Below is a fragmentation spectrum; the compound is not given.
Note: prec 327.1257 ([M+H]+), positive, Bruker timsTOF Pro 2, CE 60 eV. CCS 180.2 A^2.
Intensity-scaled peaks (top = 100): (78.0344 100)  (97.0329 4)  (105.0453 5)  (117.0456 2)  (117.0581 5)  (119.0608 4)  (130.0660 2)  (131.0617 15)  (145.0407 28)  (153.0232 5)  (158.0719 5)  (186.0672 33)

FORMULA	C17H15FN4O2
SMILES	COc1ccc(F)cc1NC(=O)c1cnn(-c2ccccn2)c1C
